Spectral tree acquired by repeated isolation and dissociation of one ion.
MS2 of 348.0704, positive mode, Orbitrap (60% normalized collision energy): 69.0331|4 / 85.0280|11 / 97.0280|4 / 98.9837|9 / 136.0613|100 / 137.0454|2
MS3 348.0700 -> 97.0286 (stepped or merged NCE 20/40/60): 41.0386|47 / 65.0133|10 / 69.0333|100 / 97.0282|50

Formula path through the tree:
C10H15N5O7P+ -(C5H10N5O5P)-> C5H5O2+
How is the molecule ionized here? [M+H]+. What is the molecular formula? C10H14N5O7P. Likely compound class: Nucleosides, nucleotides, and analogues > Ribonucleoside 3'-phosphates. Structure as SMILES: Nc1ncnc2c1ncn2C1OC(CO)C(OP(=O)(O)O)C1O. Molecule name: 3'-Adenylic acid. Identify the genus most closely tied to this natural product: Homo.
